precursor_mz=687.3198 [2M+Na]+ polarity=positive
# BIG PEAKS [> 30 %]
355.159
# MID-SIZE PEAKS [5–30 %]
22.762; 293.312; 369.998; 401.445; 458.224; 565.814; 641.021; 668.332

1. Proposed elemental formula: C20H20N4O
2. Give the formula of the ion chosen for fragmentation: C40H40N8NaO2+
3. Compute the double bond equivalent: 13
4. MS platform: Bruker timsTOF Pro 2
5. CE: 40 eV
6. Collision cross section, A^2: 240.2
